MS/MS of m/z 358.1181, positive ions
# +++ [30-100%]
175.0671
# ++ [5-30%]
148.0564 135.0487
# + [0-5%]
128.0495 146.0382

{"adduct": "[M+H]+", "formula": "C16H15F4N3O2", "smiles": "O=C(O)C1CN(Cc2ccn(-c3ccc(F)cc3)n2)CC1C(F)(F)F", "instrument": "Bruker timsTOF Pro 2", "collision_energy": "40 eV", "ccs": "176.6"}
